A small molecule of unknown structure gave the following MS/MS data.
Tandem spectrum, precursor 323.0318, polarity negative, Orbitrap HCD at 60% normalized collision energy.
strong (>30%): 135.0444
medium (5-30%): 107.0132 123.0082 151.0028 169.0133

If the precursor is [M+Cl]-, then M = 323.0318 - 34.9694 = 288.0624 Da.
With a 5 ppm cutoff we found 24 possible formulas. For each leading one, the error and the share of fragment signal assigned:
C9H13N4O5P +0.1 ppm, 100%
C8H9FN6O5 +1.9 ppm, 100%
C13H14F2O3S -2.7 ppm, 100%
C15H12O6 -3.4 ppm, 100%
Tie-break: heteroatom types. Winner C15H12O6 (-3.4 ppm, RDBE 10); runner-up C9H13N4O5P needs more element kinds.
Which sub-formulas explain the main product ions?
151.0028 C7H3O4-, loss of C8H9ClO2
135.0444 C8H7O2-, loss of C7H5ClO4
123.0082 C6H3O3-, loss of C9H9ClO3
107.0132 C6H3O2-, loss of C9H9ClO4
Putative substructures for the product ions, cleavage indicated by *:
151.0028 *Oc1c(C(*)=O)ccc(O)c1O
135.0444 *CC(*)c1ccc(O)c(O)c1
123.0082 *Oc1c(*)ccc(O)c1O
107.0132 *c1ccc(O)c(O)c1
NP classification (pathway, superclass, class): Shikimates and Phenylpropanoids > Flavonoids
Assigned: Isookanin / C15H12O6 / Oc1ccc(C2CC(=O)c3ccc(O)c(O)c3O2)cc1O
